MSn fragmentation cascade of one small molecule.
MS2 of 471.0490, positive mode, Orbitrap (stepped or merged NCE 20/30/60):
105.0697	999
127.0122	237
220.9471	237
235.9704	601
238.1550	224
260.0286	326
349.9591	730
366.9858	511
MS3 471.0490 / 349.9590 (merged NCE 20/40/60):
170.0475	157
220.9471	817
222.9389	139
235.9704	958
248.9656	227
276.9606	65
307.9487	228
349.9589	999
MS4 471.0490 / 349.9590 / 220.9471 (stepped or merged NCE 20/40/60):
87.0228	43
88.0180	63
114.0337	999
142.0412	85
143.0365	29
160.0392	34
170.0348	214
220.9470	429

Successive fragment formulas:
C21H20BrN4O2S+, minus C8H11N gives C13H9BrN3O2S+
ADDUCT	[M+H]+
FORMULA	C21H19BrN4O2S
SMILES	CC(NC(=O)CSc1nnc(-c2cc3cc(Br)ccc3o2)n1C)c1ccccc1
